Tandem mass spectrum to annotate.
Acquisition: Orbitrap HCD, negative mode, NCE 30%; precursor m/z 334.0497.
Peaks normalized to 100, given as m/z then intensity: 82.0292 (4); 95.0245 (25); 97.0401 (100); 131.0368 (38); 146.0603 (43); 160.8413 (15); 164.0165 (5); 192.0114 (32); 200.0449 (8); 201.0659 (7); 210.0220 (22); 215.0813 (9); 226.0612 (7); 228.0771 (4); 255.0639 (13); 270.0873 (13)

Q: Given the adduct [M-H]-, what is the neutral mass? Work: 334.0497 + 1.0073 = 335.0570 Da.
5 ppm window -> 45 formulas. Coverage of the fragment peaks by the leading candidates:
C9H14ClN7O3S +0.7 ppm, 96%
C12H15F2N3O2S2 -1.2 ppm, 93%
C14H13N3O5S -1.8 ppm, 96%
C13H11FN5O3P -4.1 ppm, 90%
Tie-break: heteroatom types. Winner C14H13N3O5S (-1.8 ppm, RDBE 10); runner-up C9H14ClN7O3S needs more element kinds.
Explained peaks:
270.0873 C14H12N3O3-, loss of sulfur dioxide (O2S)
210.0220 C9H8NO3S-, loss of C5H4N2O2
192.0114 C9H6NO2S-, loss of C5H6N2O3
146.0603 C9H8NO-, loss of C5H4N2O4S
131.0368 C8H5NO-, loss of C6H7N2O4S
97.0401 C4H5N2O-, loss of C10H7NO4S
95.0245 C4H3N2O-, loss of C10H9NO4S
Confirmed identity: isoxicam, C14H13N3O5S, o1nc(NC(=O)C2=C(O)c3ccccc3S(=O)(=O)N2C)cc1C
Which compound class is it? Organoheterocyclic compounds / Benzothiazines
